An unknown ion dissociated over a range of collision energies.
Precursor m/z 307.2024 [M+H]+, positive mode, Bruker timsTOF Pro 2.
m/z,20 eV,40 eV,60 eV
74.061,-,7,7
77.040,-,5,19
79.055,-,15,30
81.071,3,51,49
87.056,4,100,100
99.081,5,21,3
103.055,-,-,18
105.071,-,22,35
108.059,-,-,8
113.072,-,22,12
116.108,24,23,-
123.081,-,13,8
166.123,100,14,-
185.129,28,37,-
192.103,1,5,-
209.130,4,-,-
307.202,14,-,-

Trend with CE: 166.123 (C10H16NO+) dominant early, 87.056 (C3H7N2O+) dominant late.
- Identify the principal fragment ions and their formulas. 185.129 C9H17N2O2+, 166.123 C10H16NO+, 123.081 C8H11O+, 116.108 C6H14NO+, 113.072 C5H9N2O+, 105.071 C8H9+, 103.055 C8H7+, 99.081 C6H11O+
- Formula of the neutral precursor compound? C17H26N2O3
- Which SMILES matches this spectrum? Cc1cccc(C)c1OCCNC(=O)NC1CCOC(C)C1
